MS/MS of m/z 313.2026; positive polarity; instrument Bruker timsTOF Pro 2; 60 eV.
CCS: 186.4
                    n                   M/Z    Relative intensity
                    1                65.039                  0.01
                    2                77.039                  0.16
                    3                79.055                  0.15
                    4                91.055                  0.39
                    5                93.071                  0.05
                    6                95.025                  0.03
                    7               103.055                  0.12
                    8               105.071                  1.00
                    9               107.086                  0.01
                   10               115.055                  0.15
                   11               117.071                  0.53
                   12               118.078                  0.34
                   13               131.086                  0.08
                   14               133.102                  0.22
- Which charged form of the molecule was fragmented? [M+H]+
- Molecular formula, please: C18H24N4O
- Structure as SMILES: CC(C)c1ccc(CN2CCN(C(=O)c3cn[nH]c3)CC2)cc1
- Structure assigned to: 1-{[4-(propan-2-yl)phenyl]methyl}-4-(1H-pyrazole-4-carbonyl)piperazine
